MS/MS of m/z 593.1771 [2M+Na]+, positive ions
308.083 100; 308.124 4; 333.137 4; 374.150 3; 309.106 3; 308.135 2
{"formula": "C15H15N3OS", "fragments": "308.083 C15H15N3NaOS+", "instrument": "Bruker timsTOF Pro 2", "collision_energy": "20 eV", "ccs": "230.1"}
